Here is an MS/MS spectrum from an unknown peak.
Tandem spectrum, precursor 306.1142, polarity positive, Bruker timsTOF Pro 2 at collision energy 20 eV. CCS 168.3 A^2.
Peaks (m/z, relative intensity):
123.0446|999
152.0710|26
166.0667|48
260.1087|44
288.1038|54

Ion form [M+H]+; neutral M computed as 306.1142 - 1.0073 = 305.1069.
formula_candidates=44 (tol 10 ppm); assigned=C16H16FNO4; error=+1.9 ppm; rdbe=9
Top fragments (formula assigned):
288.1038 C16H15FNO3+, loss of water (H2O)
260.1087 C15H15FNO2+, loss of formic acid (or H2O + CO) (CH2O2)
166.0667 C9H9FNO+, loss of C7H8O3
123.0446 C7H7O2+, loss of C9H10FNO2
Result: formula C16H16FNO4, SMILES CCc1occc1C(=O)NCC(C(=O)O)c1ccc(F)cc1
